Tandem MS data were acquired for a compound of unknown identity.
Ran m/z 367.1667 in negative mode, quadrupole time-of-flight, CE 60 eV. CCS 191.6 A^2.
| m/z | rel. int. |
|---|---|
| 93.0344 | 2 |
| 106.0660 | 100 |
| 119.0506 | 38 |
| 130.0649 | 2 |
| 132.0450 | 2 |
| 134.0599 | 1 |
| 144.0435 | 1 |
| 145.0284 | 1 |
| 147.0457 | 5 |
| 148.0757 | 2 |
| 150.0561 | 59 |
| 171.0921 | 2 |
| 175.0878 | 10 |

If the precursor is [M-H]-, then M = 367.1667 + 1.0073 = 368.1740 Da.
Only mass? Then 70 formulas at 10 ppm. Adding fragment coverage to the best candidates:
C14H24N8O2S -0.9 ppm, 100%
C21H24N2O4 +1.0 ppm, 100%
C18H25FN2O5 -2.1 ppm, 100%
C16H25ClN6O2 +3.3 ppm, 100%
C15H25N6O3P +3.8 ppm, 100%
Candidate C21H24N2O4 preferred (+1.0 ppm, RDBE 11); candidates such as C14H24N8O2S achieve the same coverage only with more heteroatom kinds.
Proposed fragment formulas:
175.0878 C10H11N2O-, loss of C11H12O3
147.0457 C9H7O2-, loss of C12H16N2O2
119.0506 C8H7O-, loss of C13H16N2O3
106.0660 C7H8N-, loss of C14H15NO4
Fragment-to-structure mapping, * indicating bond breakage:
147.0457 *C(=O)CCc1ccccc1O
119.0506 *CCc1ccccc1O
106.0660 *Nc1cccc(*)c1C
The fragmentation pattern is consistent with Cc1c(NC(=O)CCc2ccccc2O)cccc1C(=O)N1CCOCC1, formula C21H24N2O4.
